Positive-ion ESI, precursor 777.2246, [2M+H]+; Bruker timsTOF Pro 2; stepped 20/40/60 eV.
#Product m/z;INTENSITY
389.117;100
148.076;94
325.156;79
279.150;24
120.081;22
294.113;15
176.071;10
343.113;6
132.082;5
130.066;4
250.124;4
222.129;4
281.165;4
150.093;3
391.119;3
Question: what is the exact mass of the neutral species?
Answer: 388.1093
Question: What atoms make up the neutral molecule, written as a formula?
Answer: C19H20N2O5S
Question: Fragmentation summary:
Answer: 176.071 C10H10NO2+; 150.093 C9H12NO+; 148.076 C9H10NO+; 132.082 C9H10N+; 130.066 C9H8N+; 120.081 C8H10N+
Question: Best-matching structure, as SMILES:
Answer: c1cccc2c1CCN(S(=O)(=O)Cc1ccc(C(=O)NC)cc1)C2C(=O)O
